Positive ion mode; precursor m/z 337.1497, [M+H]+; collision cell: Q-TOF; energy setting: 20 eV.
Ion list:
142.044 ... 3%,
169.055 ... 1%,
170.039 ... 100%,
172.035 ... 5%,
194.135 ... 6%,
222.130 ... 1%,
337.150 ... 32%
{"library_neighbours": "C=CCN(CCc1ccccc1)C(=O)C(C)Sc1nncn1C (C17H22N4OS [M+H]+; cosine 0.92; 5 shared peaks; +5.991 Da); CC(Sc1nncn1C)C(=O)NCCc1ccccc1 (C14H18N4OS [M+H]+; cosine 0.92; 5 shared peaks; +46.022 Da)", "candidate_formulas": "C10H21ClN8O3 (-0.3 ppm), C18H25ClN2S (-0.8 ppm), C16H21FN4OS (+1.2 ppm), C17H22FN2O2P (+6.3 ppm); 52 CHNOPSFCl formulas within 10 ppm", "formula": "C16H21FN4OS", "fragments": "194.135 C12H17FN+, 170.039 C6H8N3OS+", "name": "N-[2-(2-fluorophenyl)-2-methylpropyl]-2-[(4-methyl-4H-1,2,4-triazol-3-yl)sulfanyl]propanamide", "smiles": "CC(Sc1nncn1C)C(=O)NCC(C)(C)c1ccccc1F"}
